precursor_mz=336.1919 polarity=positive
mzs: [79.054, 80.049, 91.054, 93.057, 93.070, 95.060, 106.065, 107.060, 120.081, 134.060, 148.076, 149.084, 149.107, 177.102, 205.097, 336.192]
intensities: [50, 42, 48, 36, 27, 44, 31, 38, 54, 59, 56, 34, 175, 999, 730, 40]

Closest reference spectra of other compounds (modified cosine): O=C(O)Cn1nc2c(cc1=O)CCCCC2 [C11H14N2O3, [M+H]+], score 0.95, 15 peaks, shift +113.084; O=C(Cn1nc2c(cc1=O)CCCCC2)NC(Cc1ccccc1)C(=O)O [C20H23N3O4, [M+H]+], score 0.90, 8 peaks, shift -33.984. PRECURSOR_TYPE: [M+H]+. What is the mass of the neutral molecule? 335.1845. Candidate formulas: C17H25N3O4 (+0.3 ppm), C15H27F2N3OS (+1.0 ppm), C20H24F3N (-4.4 ppm); 14 CHNOPSFCl formulas within 5 ppm. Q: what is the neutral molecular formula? C17H25N3O4. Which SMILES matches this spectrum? CC(C)CC(NC(=O)Cn1nc2c(cc1=O)CCCCC2)C(=O)O. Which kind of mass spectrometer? Orbitrap ID-X, MSn scans merged into one pseudo-MS2. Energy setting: stepped or merged NCE 15/20/40/60.
